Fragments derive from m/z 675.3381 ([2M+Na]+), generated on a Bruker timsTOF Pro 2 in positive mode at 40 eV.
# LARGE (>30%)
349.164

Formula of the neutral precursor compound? C18H22N4O2. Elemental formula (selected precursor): C36H44N8NaO4+. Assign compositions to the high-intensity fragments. 349.164 C18H22N4NaO2+.
